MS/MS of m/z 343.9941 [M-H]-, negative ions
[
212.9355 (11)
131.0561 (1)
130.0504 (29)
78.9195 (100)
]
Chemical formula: C13H13BrFNO4. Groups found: carboxylic acid; amide; benzene ring; morpholine; aryl fluoride; aryl bromide. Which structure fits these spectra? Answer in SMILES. O=C(O)C1COCCN1C(=O)Cc1ccc(F)c(Br)c1. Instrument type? Bruker timsTOF Pro 2. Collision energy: 60 eV. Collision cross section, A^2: 169.9.
